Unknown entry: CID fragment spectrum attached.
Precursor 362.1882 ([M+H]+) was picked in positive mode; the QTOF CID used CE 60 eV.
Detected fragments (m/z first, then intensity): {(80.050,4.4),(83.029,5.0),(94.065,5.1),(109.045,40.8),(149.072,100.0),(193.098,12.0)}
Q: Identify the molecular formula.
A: C19H24FN3O3
Q: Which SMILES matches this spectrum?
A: CC1Cc2c(C(=O)N(CCO)Cc3cccc(F)c3)nn(C)c2C(C)O1
